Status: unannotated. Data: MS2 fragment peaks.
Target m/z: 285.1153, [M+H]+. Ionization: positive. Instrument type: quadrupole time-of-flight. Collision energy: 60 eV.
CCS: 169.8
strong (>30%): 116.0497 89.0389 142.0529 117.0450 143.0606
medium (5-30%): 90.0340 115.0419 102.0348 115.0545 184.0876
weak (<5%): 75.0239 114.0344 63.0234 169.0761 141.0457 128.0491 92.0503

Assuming [M+H]+, what neutral mass results? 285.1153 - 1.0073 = 284.1080 Da.
Candidates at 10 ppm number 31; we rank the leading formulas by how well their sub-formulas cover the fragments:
C17H17ClN2 0.0 ppm, 100%
C15H13FN4O +2.4 ppm, 100%
C15H16N4S -5.4 ppm, 100%
C18H12N4 +6.4 ppm, 100%
C8H10F2N10 +7.8 ppm, 100%
Fragment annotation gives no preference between C15H13FN4O and C18H12N4; C15H13FN4O is the formula (+2.4 ppm, RDBE 11).
Major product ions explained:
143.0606 C9H7N2+, loss of C6H7FN2O
142.0529 C9H6N2+, loss of C6H8FN2O
90.0340 C6H4N+, loss of C9H10FN3O
These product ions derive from c1cc(Oc2nc(C)nc(C)c2F)ccc1-n1cccn1, molecular formula C15H13FN4O.
